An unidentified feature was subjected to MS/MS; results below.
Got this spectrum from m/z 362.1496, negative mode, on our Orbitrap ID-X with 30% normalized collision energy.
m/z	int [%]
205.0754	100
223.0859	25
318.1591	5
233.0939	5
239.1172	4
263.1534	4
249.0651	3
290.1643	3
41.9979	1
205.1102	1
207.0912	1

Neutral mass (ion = [M-H]-): 362.1496 + 1.0073 = 363.1569 Da.
36 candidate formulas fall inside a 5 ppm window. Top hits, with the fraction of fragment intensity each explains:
C14H18FN9O2 +0.4 ppm, 91%
C11H19F2N9O3 -2.8 ppm, 97%
C13H22F5N3O3 -3.5 ppm, 94%
C21H21N3O3 -3.9 ppm, 99%
C12H23FN7O3P -4.2 ppm, 97%
C21H21N3O3 (-3.9 ppm, RDBE 13) gives the best fit to the product ions.
Explaining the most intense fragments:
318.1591 C20H20N3O-, loss of carbon dioxide (CO2)
249.0651 C15H9N2O2-, loss of C6H11NO
239.1172 C15H15N2O-, loss of C6H5NO2
223.0859 C14H11N2O-, loss of C7H9NO2
205.0754 C14H9N2-, loss of C7H11NO3
Solution: (S)-4-methyl-2-(2-(pyridin-2-yl)quinoline-4-carboxamido)pentanoic acid (C21H21N3O3), SMILES CC(C)CC(NC(=O)c1cc(-c2ccccn2)nc2ccccc12)C(=O)O.
Note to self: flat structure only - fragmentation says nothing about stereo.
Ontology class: Amino acids, peptides, and analogues
